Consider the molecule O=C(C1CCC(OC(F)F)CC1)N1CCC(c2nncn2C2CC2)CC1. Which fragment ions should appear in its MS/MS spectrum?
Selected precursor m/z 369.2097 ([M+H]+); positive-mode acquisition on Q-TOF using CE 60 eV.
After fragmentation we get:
MZ & rel_int & Annotation \\
79.055 & 38 &  \\
81.071 & 62 & C6H9+ \\
82.066 & 41 & C5H8N+ \\
96.056 & 25 & C4H6N3+ \\
110.072 & 29 &  \\
122.072 & 12 &  \\
136.088 & 16 &  \\
137.082 & 8 &  \\
151.098 & 41 & C7H11N4+ \\
176.119 & 23 &  \\
191.130 & 24 &  \\
193.146 & 100 &  \\
Ion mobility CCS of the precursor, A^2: 190.2
